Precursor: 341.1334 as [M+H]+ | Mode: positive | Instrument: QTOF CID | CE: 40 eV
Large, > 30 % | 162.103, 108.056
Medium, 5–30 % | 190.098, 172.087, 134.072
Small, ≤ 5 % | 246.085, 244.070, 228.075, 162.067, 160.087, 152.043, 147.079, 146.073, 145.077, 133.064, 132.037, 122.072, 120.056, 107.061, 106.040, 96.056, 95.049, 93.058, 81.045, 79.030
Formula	C14H15F3N6O
Groups	amide; aniline nitrogen; piperidine; pyrazole; trifluoromethyl
Smiles	O=C(Nc1cc(C(F)(F)F)n[nH]1)C1CCN(c2cnccn2)CC1
